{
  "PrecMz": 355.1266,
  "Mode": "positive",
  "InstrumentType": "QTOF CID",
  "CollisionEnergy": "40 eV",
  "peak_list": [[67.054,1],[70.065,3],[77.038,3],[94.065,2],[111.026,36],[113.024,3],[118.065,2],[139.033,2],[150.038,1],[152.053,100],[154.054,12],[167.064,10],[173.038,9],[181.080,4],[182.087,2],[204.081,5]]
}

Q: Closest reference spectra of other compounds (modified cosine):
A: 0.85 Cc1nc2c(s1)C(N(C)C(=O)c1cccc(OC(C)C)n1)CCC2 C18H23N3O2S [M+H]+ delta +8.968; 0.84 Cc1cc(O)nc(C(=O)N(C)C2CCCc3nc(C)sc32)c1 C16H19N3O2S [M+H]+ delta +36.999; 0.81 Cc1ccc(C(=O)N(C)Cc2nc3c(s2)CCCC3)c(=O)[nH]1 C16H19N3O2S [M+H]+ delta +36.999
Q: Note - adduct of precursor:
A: [M+H]+
Q: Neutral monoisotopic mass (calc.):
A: 354.1184
Q: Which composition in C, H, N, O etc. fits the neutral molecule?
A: C15H22N4O2S2
Q: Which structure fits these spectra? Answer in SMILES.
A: Cc1nc2c(s1)C(N(C)S(=O)(=O)c1c[nH]c(C(C)C)n1)CCC2
Q: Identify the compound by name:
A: N-methyl-N-(2-methyl-4,5,6,7-tetrahydro-1,3-benzothiazol-7-yl)-2-(propan-2-yl)-1H-imidazole-4-sulfonamide
